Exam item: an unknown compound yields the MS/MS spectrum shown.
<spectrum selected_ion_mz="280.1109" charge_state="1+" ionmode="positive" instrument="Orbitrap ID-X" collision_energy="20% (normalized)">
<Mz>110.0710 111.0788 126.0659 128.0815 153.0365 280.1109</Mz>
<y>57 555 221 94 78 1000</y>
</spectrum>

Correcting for [M+H]+, the parent compound comes out at 280.1109 - 1.0073 = 279.1036 Da.
Only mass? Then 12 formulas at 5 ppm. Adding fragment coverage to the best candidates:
C8H18ClN7S +1.2 ppm, 61%
C13H17N3O2S -1.9 ppm, 100%
C10H15F2N3O4 +2.0 ppm, 92%
C11H11F2N7 -2.8 ppm, 61%
C21H13N -4.2 ppm, 0%
Since C13H17N3O2S explains more fragment intensity than any rival, it was chosen (-1.9 ppm, RDBE 7).
Consistent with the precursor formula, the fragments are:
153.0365 C8H9OS+, loss of C5H9N3O
111.0788 C5H9N3+, loss of C8H9O2S
110.0710 C5H8N3+, loss of C8H10O2S
Taken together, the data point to Cc1ccc(S(=O)(=O)Cc2nnc(C)n2C)cc1C (C13H17N3O2S).
